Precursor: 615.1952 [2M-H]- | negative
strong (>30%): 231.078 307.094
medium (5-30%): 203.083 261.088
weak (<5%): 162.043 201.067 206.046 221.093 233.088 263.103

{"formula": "C14H16N2O6", "smiles": "COCCN(CC(=O)O)C(=O)c1ccc2c(c1)NC(=O)CO2", "instrument": "Bruker timsTOF Pro 2", "collision_energy": "20/40/60 eV combined", "ccs": "235.7"}
